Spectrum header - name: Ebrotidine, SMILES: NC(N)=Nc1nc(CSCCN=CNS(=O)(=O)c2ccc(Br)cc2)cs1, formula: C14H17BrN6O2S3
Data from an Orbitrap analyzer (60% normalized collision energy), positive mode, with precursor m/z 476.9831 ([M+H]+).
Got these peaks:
| m/z | rel. int. | ion |
|---|---|---|
| 113.0167 | 100 | C4H5N2S+ |
| 138.0121 | 74 | C5H4N3S+ |
| 155.0387 | 48 | C5H7N4S+ |
| 70.9948 | 11 | C3H3S+ |
| 86.0057 | 6 | C3H4NS+ |
| 88.0214 | 5 | C3H6NS+ |
| 44.9793 | 4 | CHS+ |
| 69.0445 | 3 | C3H5N2+ |
| 43.0290 | 3 | CH3N2+ |
| 218.9119 | 2 | C6H4BrO2S+ |
